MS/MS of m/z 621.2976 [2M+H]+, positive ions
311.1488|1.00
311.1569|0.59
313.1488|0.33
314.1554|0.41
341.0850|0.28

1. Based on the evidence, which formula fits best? C16H23ClN2O2
2. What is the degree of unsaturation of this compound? 6
3. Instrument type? Bruker timsTOF Pro 2
4. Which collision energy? 20 eV
5. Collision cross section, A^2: 238.9
